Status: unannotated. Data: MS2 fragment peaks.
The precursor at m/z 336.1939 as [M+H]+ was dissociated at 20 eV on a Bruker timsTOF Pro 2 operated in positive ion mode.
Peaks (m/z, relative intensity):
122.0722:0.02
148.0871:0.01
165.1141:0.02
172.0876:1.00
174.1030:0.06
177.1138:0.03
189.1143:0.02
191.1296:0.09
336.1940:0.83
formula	C18H21N7
name	N-{2-[4-(pyrimidin-2-yl)piperazin-1-yl]ethyl}quinoxalin-2-amine
smiles	C1CN(CCNc2cnc3ccccc3n2)CCN1c1ncccn1
